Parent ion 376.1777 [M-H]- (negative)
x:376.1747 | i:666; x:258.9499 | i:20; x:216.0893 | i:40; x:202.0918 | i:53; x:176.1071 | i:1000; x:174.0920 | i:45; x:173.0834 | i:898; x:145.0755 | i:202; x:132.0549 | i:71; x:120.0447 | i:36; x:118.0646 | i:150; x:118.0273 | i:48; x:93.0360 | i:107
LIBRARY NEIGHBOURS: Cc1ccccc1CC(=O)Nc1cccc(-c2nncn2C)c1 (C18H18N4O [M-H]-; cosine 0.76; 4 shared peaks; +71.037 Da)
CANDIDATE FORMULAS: C21H23N5O2 (-0.5 ppm), C13H25ClFN9O (-1.3 ppm), C14H28F4N3O2P (-1.5 ppm), C10H26ClF2N9O2 (-4.3 ppm); 57 CHNOPSFCl formulas within 10 ppm
FORMULA: C21H23N5O2
RDBE: 13
SMILES: CC1(C)CC(NC(=O)Nc2ccn(Cc3ccncc3)n2)c2ccccc2O1
INSTRUMENT: Bruker timsTOF Pro 2
COLLISION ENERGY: 20 eV
CCS: 205.3
